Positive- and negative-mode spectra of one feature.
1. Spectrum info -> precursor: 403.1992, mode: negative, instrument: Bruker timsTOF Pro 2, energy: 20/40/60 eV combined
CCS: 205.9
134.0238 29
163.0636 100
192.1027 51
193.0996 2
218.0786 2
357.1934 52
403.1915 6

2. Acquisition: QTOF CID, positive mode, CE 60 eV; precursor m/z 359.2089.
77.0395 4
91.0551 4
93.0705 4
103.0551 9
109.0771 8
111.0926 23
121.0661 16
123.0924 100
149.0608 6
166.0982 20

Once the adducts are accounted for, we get 358.2010 from 403.1992 as [M+HCOO]-; 358.2016 from 359.2089 as [M+H]+.
1. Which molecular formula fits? C19H26N4O3
2. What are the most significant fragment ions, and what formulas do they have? from the [M+HCOO]- precursor, 357.1934 C19H25N4O3-, 192.1027 C11H14NO2-, 163.0636 C7H7N4O-
3. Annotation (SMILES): CCOc1ccc2c(c1)C(NC(=O)NCc1c(C)nn(C)c1C)CCO2
4. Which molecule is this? 1-(6-ethoxy-3,4-dihydro-2H-1-benzopyran-4-yl)-3-[(1,3,5-trimethyl-1H-pyrazol-4-yl)methyl]urea
